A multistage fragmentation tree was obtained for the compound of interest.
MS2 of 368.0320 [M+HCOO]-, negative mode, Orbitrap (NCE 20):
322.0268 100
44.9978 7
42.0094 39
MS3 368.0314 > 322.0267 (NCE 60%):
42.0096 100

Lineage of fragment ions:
C14H12Cl2N5O3- -(CH2O2)-> C13H10Cl2N5O-
What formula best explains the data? C13H11Cl2N5O. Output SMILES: Cn1nnnc1NCc1ccc(-c2ccc(Cl)cc2Cl)o1.
